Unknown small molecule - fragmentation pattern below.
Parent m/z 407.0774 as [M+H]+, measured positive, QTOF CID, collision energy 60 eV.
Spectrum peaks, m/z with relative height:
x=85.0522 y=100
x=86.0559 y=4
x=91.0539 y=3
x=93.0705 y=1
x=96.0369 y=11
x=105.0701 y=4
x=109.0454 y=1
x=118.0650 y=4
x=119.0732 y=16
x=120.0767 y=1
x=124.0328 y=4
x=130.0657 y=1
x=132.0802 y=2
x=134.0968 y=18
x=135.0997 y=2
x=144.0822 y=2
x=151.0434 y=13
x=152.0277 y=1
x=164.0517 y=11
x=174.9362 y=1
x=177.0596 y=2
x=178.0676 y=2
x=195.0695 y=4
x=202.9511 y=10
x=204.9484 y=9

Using [M+H]+, the arithmetic 407.0774 - 1.0073 gives 406.0701 Da for M.
Allowing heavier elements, C19H20BrFN2O2 fits at +2.2 ppm (RDBE 10).
Observed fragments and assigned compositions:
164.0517 C9H7FNO+, loss of C10H14BrNO
151.0434 C8H6FNO+, loss of C11H15BrNO
134.0968 C9H12N+, loss of C10H9BrFNO2
119.0732 C8H9N+, loss of C11H12BrFNO2
85.0522 C4H7NO+, loss of C15H14BrFNO
Spectrum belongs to 2-(2-bromo-4-fluorophenoxy)-1-(4-methyl-2-phenylpiperazin-1-yl)ethan-1-one (C19H20BrFN2O2); structure given as CN1CCN(C(=O)COc2ccc(F)cc2Br)C(c2ccccc2)C1.
